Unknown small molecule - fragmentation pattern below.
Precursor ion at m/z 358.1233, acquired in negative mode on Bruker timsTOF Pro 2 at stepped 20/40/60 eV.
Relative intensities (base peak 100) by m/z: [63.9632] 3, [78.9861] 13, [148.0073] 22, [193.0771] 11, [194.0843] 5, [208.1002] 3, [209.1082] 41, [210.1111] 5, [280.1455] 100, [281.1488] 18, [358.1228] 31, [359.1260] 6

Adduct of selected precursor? [M-H]-
Elemental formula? C18H21N3O3S
SMILES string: CN(CC(=O)Nc1ccc(N2CCc3ccccc32)cc1)S(C)(=O)=O
